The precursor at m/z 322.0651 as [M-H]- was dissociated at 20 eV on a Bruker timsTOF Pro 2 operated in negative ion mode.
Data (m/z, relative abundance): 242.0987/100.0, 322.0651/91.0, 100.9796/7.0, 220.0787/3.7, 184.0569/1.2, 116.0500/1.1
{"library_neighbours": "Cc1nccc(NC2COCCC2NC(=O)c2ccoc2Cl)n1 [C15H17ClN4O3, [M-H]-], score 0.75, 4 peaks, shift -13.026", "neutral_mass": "323.0724", "candidate_formulas": "C16H15ClFNO3 (-0.2 ppm), C17H13N3O2S (-1.5 ppm), C11H15ClF5NO2 (+3.8 ppm); 74 CHNOPSFCl formulas within 10 ppm", "formula": "C16H15ClFNO3", "fragments": "242.0987 C15H13FNO-; 220.0787 C12H11FNO2-; 100.9796 C4H2ClO-", "smiles": "O=C(NC1(c2cccc(F)c2)CCOCC1)c1ccoc1Cl"}
